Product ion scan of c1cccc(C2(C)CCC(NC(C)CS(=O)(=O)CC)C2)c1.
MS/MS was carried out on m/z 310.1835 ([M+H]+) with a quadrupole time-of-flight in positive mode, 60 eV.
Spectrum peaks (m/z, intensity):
BIG PEAKS (above 30% of base peak): m/z 91.055
MID-SIZE PEAKS (5-30%): m/z 79.055 81.071 105.070 115.055 117.070
SMALL PEAKS (below 5%): m/z 65.039 77.040 81.001 103.055
Collision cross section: 177.2
